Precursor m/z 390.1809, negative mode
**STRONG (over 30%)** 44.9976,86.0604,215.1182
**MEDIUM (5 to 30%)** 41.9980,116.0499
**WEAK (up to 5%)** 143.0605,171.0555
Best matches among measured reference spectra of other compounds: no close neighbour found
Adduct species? [M+HCOO]-
Q: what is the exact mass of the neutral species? 345.1841
Candidate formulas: C17H23F4N3 (-0.3 ppm), C22H23N3O (-4.1 ppm), C11H29Cl2N7O (+4.7 ppm); 18 CHNOPSFCl formulas within 5 ppm
Deduce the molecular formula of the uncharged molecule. C22H23N3O
Main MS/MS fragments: 215.1182 C13H15N2O-; 116.0499 C8H6N-; 86.0604 C4H8NO-; 41.9980 CNO-
Neutral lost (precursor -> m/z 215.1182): C10H9NO2
What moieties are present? amide, benzene ring, indole
Identify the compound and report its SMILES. c12cccc(CN(Cc3cccc4[nH]ccc34)C(=O)CCC)c1cc[nH]2
Which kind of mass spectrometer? Orbitrap ID-X
Collision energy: NCE 60%
